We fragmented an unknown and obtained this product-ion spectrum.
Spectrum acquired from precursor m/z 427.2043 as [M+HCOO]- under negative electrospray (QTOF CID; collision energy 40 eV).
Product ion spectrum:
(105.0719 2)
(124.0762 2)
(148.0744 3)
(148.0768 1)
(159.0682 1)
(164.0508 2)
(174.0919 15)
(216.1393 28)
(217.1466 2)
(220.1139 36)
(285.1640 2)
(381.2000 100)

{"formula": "C23H27FN2O2", "smiles": "Cc1cc(C)cc(C(=O)N2CCCC(C(=O)NC(C)c3cccc(F)c3)C2)c1"}
